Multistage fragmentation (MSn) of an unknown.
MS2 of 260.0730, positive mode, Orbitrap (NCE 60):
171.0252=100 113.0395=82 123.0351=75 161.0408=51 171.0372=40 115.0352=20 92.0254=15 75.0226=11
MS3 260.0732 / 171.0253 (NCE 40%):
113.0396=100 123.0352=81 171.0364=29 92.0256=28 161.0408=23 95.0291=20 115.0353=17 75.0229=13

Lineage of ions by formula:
C11H12F2NO4+, minus C3H7NO2 gives C8H5F2O2+
Note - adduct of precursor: [M+H]+
State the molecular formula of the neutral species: C11H11F2NO4
Structure, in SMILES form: O=C(O)CCNC(=O)c1cccc(OC(F)F)c1
